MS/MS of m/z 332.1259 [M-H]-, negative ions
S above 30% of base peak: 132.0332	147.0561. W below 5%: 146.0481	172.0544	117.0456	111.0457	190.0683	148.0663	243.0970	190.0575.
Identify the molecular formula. C16H19N3O5
Please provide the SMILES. Cn1c(=O)[nH]c2ccc(C(=O)NC3(CC(=O)O)CCOCC3)cc21
MS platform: Bruker timsTOF Pro 2
Which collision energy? 60 eV
Collision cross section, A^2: 181.9
